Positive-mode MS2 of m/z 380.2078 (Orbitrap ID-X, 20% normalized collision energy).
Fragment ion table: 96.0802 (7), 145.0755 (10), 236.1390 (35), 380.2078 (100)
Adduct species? [M+H]+. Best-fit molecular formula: C21H25N5O2. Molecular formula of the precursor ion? C21H26N5O2+. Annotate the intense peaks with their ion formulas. 236.1390 C12H18N3O2+; 145.0755 C9H9N2+; 96.0802 C6H10N+. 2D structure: c1cn(CC2CC(O)C(NC(=O)Cc3cc(C)[nH]n3)C2)c(-c2ccccc2)n1.
